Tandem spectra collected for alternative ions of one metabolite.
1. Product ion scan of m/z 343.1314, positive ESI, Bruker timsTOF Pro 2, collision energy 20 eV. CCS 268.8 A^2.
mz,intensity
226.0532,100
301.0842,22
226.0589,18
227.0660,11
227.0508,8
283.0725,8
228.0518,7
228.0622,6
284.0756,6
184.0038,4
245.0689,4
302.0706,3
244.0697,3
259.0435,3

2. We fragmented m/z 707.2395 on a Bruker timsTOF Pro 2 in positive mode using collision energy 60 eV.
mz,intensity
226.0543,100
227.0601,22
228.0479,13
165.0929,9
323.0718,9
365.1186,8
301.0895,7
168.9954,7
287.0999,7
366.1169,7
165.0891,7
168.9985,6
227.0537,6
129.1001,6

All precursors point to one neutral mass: 342.1241 from 343.1314 as [M+H]+; 342.1251 from 707.2395 as [2M+Na]+.
FORMULA	C15H22N2O5S
FRAGMENTS	from the [M+H]+ precursor, 301.0842 C12H17N2O5S+; 226.0532 C10H12NO3S+
SMILES	CC(C)NS(=O)(=O)c1cccc(C(=O)NCC(=O)OC(C)C)c1
